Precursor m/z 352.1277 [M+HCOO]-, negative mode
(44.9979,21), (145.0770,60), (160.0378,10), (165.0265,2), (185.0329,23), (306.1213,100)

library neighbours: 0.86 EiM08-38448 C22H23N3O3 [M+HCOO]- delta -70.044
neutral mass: 307.1296
formula: C16H16F3N3
precursor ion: C17H17F3N3O2-
smiles: c1(NC(N)=Nc2ccccc2C(F)(F)F)cc(C)cc(C)c1
name: 1A-116
instrument: Orbitrap ID-X
collision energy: stepped or merged NCE 15/20/60
